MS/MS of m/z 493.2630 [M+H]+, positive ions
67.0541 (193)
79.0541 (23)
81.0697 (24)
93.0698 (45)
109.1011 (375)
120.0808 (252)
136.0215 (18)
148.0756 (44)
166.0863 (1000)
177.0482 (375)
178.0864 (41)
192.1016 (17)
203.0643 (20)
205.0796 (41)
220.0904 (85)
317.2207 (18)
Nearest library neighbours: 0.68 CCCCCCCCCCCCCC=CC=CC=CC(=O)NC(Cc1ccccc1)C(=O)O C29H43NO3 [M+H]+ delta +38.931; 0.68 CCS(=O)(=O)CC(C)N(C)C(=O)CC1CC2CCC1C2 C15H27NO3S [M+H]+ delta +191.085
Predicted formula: C28H36N4O2S
Main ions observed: 220.0904 C11H14N3S+, 177.0482 C9H9N2S+, 166.0863 C9H12NO2+, 148.0756 C9H10NO+, 120.0808 C8H10N+, 109.1011 C8H13+, 93.0698 C7H9+, 67.0541 C5H7+
Propose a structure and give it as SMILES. O=C1C2C3CCC(C3)C2C(=O)N1CC1CCCCC1CN1CCN(c2nsc3ccccc23)CC1
Identity: Lurasidone
Which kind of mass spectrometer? Orbitrap ID-X
Which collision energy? 60% (normalized)
